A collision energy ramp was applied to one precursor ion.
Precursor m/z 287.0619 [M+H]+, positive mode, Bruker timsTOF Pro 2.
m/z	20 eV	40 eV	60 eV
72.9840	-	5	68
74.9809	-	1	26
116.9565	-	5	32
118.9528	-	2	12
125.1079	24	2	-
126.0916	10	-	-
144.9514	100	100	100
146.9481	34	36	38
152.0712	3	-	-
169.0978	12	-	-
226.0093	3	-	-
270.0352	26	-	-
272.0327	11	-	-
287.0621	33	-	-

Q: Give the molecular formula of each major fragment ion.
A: 270.0352 C12H13ClNO2S+, 169.0978 C8H13N2O2+, 144.9514 C5H2ClOS+, 125.1079 C7H13N2+, 116.9565 C4H2ClS+
Q: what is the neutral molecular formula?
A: C12H15ClN2O2S
Q: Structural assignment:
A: c1cc(Cl)sc1C(=O)N1CCC(CC(N)=O)CC1
